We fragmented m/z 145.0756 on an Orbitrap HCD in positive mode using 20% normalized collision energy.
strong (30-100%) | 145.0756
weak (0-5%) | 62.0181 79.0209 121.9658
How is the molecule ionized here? [M+H-2H2O]+
Candidate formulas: C9H12N2O2 (-2.4 ppm), C4H13ClN6 (+2.4 ppm)
Formula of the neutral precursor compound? C9H12N2O2
